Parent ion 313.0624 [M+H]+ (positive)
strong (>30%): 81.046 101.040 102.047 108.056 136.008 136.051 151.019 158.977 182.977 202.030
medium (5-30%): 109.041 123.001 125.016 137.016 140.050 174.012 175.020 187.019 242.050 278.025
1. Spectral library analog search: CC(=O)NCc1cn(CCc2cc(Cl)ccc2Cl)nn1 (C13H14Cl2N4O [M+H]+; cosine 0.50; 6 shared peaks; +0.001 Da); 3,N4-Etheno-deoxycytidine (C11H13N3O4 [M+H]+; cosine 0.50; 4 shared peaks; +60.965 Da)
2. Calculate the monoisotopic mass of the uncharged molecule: 312.0545
3. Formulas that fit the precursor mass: C17H13O4P (-0.1 ppm), C13H14Cl2N4O (+2.1 ppm), C11H10ClFN6O2 (+4.3 ppm); 79 CHNOPSFCl formulas within 10 ppm
4. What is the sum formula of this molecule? C13H14Cl2N4O
5. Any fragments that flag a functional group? 125.016 = chlorobenzyl
6. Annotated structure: Cn1cc(C(N)=O)c(NCCc2cc(Cl)cc(Cl)c2)n1
7. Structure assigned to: 3-{[2-(3,5-dichlorophenyl)ethyl]amino}-1-methyl-1H-pyrazole-4-carboxamide
8. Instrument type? Bruker timsTOF Pro 2
9. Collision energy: 60 eV
10. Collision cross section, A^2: 162.8
